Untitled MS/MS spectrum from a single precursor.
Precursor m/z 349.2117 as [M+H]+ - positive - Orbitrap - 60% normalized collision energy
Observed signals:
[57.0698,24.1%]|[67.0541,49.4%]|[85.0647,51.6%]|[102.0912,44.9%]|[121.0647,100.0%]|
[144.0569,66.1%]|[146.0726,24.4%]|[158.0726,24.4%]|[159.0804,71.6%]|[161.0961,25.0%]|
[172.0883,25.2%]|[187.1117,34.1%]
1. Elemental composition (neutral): C19H28N2O4
2. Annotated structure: COc1ccc(C2(CNC(=O)NC3CCOCC3)CCOCC2)cc1
